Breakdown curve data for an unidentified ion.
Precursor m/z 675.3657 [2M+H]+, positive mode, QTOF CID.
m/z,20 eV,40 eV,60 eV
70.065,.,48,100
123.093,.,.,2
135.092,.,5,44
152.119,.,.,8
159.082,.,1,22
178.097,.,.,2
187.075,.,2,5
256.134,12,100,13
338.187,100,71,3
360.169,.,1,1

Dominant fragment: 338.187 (C20H24N3O2+) at low energy, 70.065 (C4H8N+) at high energy.
MS2 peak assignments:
338.187 C20H24N3O2+; 256.134 C16H18NO2+; 159.082 C11H11O+; 135.092 C8H11N2+; 70.065 C4H8N+
Formula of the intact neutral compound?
C20H23N3O2
SMILES:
Cc1ccc2c(CC(=O)N3CCCC3c3cnn(C)c3)coc2c1C
Compound:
2-(6,7-dimethyl-1-benzofuran-3-yl)-1-[2-(1-methyl-1H-pyrazol-4-yl)pyrrolidin-1-yl]ethan-1-one
